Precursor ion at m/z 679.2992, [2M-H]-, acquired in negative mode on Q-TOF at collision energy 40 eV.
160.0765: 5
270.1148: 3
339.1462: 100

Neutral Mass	340.1535
Formula	C18H20N4O3
Fragments	339.1462 C18H19N4O3-; 160.0765 C10H10NO-
Smiles	O=C(NC1CC(C(=O)O)CC1n1ccnn1)c1ccc2c(c1)CCC2
